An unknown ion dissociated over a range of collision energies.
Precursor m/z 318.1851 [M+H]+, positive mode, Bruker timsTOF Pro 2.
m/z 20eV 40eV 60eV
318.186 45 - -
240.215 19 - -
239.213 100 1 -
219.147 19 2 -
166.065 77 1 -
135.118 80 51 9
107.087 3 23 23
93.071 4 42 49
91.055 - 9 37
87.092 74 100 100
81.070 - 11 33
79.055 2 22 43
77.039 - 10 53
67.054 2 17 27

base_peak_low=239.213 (C14H27N2O+); base_peak_high=87.092 (C4H11N2+)
1. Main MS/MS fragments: 239.213 C14H27N2O+; 135.118 C10H15+; 107.087 C8H11+; 93.071 C7H9+; 91.055 C7H7+; 87.092 C4H11N2+; 81.070 C6H9+; 79.055 C6H7+
2. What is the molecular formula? C14H27N3O3S
3. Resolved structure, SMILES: NS(=O)(=O)N1CCN(C(=O)CCCC2CCCCC2)CC1
